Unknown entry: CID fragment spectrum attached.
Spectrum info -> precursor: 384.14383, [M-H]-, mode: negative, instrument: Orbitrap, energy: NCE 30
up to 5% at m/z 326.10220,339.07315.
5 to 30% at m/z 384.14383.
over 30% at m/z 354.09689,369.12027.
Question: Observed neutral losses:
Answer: CH3 (a methyl radical) to 369.12027
Question: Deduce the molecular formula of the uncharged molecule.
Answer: C21H23NO6
Question: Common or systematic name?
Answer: 3-Desmethylcolchicine
Question: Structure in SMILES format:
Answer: COc1c(O)cc2c(c1OC)-c1ccc(OC)c(=O)cc1C(NC(C)=O)CC2
Question: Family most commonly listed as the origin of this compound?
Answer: Colchicaceae
